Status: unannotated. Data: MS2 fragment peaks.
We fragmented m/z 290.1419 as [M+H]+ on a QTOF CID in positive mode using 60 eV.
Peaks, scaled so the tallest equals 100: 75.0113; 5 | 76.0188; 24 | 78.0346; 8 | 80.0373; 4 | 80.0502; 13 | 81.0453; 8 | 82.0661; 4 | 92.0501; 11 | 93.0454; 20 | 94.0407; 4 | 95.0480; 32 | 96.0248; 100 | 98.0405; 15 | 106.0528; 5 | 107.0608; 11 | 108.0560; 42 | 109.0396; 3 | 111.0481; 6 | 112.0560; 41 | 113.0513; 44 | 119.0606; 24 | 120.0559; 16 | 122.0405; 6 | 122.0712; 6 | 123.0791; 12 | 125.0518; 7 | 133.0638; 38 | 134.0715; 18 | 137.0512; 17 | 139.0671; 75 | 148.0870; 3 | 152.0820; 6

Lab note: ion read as [M+H]+, so M = 290.1419 - 1.0073 = 289.1346 Da.
Mass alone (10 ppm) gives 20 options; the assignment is C14H16FN5O, error +2.5 ppm, RDBE 9.
Interpretation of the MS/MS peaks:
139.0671 C7H8FN2+, loss of C7H9N3O
119.0606 C7H7N2+, loss of C7H10FN3O
113.0513 C5H6FN2+, loss of C9H11N3O
108.0560 C5H6N3+, loss of C9H11FN2O
96.0248 C5H3FN+, loss of C9H14N4O
Candidate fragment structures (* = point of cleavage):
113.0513 *N(*)c1ncccc1F
96.0248 *c1ncccc1F
Final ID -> OCc1ccnc(N2CCN(c3ncccc3F)CC2)n1 | C14H16FN5O
